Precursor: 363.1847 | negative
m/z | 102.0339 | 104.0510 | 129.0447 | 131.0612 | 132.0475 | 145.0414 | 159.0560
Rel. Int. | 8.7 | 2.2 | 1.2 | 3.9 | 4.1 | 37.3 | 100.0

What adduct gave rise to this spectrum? [M-H]-
Formula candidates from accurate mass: C20H29ClN2O2 (+0.6 ppm), C15H29ClF4N2O (+4.2 ppm), C21H24N4O2 (+5.6 ppm); 47 CHNOPSFCl formulas within 10 ppm
Formula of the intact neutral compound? C21H24N4O2
Main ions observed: 159.0560 C9H7N2O-; 145.0414 C8H5N2O-; 131.0612 C8H7N2-; 102.0339 C7H4N-
Connectivity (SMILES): CCN(CCCNC(=O)Cn1cnc2ccccc2c1=O)c1ccccc1
Molecule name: N-{3-[ethyl(phenyl)amino]propyl}-2-(4-oxo-3,4-dihydroquinazolin-3-yl)acetamide
Instrument: Bruker timsTOF Pro 2
Collision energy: 40 eV
Collision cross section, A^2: 193.1
